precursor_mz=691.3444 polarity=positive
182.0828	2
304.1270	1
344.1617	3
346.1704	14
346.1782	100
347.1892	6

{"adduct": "[2M+H]+", "formula": "C18H23N3O4", "smiles": "OCc1ccc(C(=O)NC2CC(Cn3ccnc3)CC2O)c(OC)c1", "instrument": "Bruker timsTOF Pro 2", "collision_energy": "40 eV", "ccs": "256.0"}
